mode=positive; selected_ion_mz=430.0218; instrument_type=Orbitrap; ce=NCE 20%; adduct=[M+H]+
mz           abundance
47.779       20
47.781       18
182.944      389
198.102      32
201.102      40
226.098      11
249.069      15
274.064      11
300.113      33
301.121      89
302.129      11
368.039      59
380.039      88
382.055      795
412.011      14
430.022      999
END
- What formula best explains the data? C19H16BrN3O2S
- Structure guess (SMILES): C(=O)(Nc1c2c(nn1-c1ccc(C)cc1)C[S+]([O-])C2)c1ccccc1Br
